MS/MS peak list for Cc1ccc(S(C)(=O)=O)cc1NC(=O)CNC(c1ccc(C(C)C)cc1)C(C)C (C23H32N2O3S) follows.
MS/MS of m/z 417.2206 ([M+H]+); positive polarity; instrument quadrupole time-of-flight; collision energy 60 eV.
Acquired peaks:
low	117.0695 [C9H9+] 93.0717 79.0540 [C6H7+]
mid	186.0576 [C8H12NO2S+] 147.1174 [C11H15+] 131.0849 [C10H11+] 118.0789 [C9H10+] 107.0728 [C7H9N+]
high	133.1013 [C10H13+] 105.0702 [C8H9+] 91.0545 [C7H7+]
